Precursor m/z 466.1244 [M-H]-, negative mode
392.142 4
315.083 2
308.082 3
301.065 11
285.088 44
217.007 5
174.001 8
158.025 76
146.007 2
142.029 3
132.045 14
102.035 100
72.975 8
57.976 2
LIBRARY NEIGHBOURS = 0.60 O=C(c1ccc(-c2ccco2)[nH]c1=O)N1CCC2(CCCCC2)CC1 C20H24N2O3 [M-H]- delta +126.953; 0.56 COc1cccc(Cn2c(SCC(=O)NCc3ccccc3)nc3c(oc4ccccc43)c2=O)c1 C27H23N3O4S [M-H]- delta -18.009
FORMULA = C24H22FN3O4S
FRAGMENTS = 301.065 C15H13N2O3S-; 132.045 C8H6NO-; 102.035 C7H4N-
RDBE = 15
SMILES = O=C(CSc1nc2c(oc3ccccc32)c(=O)n1CC1CCCO1)NCc1ccc(F)cc1
INSTRUMENT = Orbitrap ID-X, MSn scans merged into one pseudo-MS2
COLLISION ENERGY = stepped or merged NCE 20/30/40/60
